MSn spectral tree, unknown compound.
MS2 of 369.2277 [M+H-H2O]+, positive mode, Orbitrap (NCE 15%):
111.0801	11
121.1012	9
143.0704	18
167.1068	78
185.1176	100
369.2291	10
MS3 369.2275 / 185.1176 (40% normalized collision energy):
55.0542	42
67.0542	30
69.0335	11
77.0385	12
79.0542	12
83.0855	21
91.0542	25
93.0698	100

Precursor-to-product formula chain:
C20H33O6+, minus C10H16O3 gives C10H17O3+
- Best-fit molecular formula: C20H34O7
- What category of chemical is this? Carboxylic acids and derivatives / Dicarboxylic acids and derivatives
- Propose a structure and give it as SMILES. CC(O)CC1CCC(C(C)C(=O)OC(C)CC2CCC(C(C)C(=O)O)O2)O1
